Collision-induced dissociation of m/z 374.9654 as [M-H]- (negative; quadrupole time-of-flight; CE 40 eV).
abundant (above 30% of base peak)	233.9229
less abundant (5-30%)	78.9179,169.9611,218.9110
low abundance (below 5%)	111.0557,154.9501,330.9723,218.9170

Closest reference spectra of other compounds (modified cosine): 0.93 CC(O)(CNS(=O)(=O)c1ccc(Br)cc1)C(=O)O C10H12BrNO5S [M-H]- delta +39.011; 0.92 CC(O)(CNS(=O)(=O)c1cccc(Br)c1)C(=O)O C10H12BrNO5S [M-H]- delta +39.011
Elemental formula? C12H13BrN2O5S
Key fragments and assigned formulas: 233.9229 C6H5BrNO2S-; 218.9110 C6H4BrO2S-; 78.9179 Br-
Going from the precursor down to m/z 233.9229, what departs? C6H7NO3
Signature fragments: 78.9179 = bromide
What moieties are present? carboxylic acid, lactam, sulfonamide, benzene ring, aryl bromide
Q: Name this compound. 3-bromo-4-[(1-methyl-5-oxopyrrolidin-3-yl)sulfamoyl]benzoic acid
What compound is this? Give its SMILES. CN1CC(NS(=O)(=O)c2ccc(C(=O)O)cc2Br)CC1=O
